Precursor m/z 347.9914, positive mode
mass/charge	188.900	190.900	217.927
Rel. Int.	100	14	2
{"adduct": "[M+H]+", "formula": "C12H14BrNO4S", "smiles": "C(C(=O)O)N(C(=O)c1sccc1Br)C1CCOCC1", "instrument": "Bruker timsTOF Pro 2", "collision_energy": "40 eV"}
